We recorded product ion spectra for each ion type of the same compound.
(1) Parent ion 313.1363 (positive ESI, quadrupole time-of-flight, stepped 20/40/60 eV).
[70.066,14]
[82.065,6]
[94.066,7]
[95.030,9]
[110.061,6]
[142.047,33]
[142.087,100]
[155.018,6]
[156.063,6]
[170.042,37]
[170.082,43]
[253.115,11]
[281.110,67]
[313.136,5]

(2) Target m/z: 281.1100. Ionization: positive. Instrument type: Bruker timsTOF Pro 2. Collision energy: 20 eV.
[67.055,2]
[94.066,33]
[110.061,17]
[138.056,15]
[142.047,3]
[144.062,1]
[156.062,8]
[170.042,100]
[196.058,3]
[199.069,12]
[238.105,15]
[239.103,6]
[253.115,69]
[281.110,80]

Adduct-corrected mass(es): 312.1290 from 313.1363 as [M+H]+, 312.1289 from 281.1100 as [M+H-CH3OH]+.
1. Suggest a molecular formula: C15H18F2N2O3
2. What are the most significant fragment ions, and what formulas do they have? from the [M+H-CH3OH]+ precursor, 253.115 C13H15F2N2O+, 238.105 C13H14F2NO+, 170.042 C8H6F2NO+, 156.062 C8H8F2N+, 138.056 C7H8NO2+
3. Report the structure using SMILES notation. COC(=O)N1CCCC(C(=O)N(C)c2cc(F)ccc2F)C1
